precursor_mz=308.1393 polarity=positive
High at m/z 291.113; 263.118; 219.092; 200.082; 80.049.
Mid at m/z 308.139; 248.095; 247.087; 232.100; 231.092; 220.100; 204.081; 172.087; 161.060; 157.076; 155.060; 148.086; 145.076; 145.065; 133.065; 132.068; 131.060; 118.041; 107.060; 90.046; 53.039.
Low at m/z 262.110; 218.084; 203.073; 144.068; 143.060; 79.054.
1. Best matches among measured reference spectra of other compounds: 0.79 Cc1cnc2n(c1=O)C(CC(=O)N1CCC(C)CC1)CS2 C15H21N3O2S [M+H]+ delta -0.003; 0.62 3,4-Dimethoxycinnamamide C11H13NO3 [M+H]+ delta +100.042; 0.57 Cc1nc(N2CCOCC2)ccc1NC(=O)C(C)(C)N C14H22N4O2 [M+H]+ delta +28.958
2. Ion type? [M+H]+
3. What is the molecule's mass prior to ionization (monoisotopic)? 307.1321
4. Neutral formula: C18H17N3O2
5. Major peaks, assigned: 291.113 C18H15N2O2+, 263.118 C17H15N2O+, 247.087 C16H11N2O+, 232.100 C16H12N2+, 231.092 C16H11N2+, 219.092 C15H11N2+, 200.082 C11H10N3O+, 107.060 C6H7N2+
6. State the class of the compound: Benzodiazepines
7. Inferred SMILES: COc1ccc(C2Nc3ccccc3NC3=C2C(=O)NC3)cc1
8. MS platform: Orbitrap ID-X, MSn scans merged into one pseudo-MS2
9. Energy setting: NCE 20/30/40/60 merged
